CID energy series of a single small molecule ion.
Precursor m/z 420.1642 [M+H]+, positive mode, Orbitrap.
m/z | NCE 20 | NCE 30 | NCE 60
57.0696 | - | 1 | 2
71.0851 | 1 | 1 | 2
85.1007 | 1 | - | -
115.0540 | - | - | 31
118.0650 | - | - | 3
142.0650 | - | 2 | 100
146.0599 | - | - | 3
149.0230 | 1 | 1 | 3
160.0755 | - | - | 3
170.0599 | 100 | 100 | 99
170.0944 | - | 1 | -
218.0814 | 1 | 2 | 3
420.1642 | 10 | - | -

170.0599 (C11H8NO+) rules the low-energy spectrum, and 142.0650 (C10H8N+) rules the high-energy one.
1. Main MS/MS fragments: 170.0599 C11H8NO+, 142.0650 C10H8N+
2. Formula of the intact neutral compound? C20H20F3N5O2
3. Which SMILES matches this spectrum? Cn1c(C(F)(F)F)nn(C2CCN(C(=O)c3ccc(-n4cccc4)cc3)CC2)c1=O
